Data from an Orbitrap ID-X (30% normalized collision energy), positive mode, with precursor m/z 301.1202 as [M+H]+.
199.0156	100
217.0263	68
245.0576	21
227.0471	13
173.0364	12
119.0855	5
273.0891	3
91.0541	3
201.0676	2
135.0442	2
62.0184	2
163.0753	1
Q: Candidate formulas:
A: C14H21O5P (+0.9 ppm), C19H15F3 (+1.1 ppm), C9H16N8O2S (+4.1 ppm); 23 CHNOPSFCl formulas within 5 ppm
Q: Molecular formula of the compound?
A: C14H21O5P
Q: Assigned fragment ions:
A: 273.0891 C12H18O5P+; 245.0576 C10H14O5P+; 227.0471 C10H12O4P+; 119.0855 C9H11+
Q: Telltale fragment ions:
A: 91.0541 = benzyl/tropylium
Q: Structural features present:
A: ester; benzene ring
Q: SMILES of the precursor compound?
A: CCOC(=O)c1ccc(CP(=O)(OCC)OCC)cc1
